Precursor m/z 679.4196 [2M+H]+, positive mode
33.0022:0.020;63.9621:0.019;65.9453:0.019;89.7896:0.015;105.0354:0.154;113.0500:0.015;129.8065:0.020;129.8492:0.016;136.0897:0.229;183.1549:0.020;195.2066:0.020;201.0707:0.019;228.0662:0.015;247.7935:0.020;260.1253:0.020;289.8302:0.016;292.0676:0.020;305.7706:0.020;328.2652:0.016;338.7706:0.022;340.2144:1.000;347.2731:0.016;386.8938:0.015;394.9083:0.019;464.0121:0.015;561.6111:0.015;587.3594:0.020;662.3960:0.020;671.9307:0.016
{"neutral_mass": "339.2059", "formula": "C19H25N5O", "fragments": "340.2144 C19H26N5O+, 105.0354 C7H5O+", "rdbe": "10", "smiles": "O=C(c1ccccc1)N1CCCC(c2cc(N3CCNCC3)[nH]n2)C1", "instrument": "Bruker timsTOF Pro 2", "collision_energy": "stepped 20/40/60 eV", "ccs": "288.6"}
